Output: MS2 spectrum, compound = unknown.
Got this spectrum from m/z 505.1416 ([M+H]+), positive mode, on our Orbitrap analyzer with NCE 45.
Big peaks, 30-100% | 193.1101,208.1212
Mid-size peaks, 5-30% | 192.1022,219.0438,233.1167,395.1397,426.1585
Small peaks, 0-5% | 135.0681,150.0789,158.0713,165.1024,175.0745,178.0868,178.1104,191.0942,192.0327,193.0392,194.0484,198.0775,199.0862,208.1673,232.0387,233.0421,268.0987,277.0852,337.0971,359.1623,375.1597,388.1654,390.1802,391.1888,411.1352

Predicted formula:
C22H25ClN6O4S
Translate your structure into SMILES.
COc1cc(N2CCOCC2)ccc1Nc1ncc(Cl)c(Nc2ccccc2NS(C)(=O)=O)n1
